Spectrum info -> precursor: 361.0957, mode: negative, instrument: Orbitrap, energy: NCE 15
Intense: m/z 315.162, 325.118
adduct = [M+Cl]-
neutral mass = 326.1267
formula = C18H18N2O4
